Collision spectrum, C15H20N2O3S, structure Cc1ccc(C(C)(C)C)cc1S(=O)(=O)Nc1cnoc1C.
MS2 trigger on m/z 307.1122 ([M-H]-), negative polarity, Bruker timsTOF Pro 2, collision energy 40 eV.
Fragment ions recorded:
# BIG PEAKS [over 30%]
147.1178 [C11H15-], 211.0803 [C11H15O2S-]
# MID-SIZE PEAKS [5 to 30%]
63.9634 [O2S-], 163.1129
